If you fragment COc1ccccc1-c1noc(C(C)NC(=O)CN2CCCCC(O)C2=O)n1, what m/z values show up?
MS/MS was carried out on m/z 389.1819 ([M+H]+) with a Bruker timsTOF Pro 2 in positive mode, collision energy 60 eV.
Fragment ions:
- 170.0815 [5.4]
- 142.0868 [19.5]
- 114.0919 [100.0]
- 96.0808 [4.1]
- 85.0654 [22.7]
- 70.0661 [5.9]
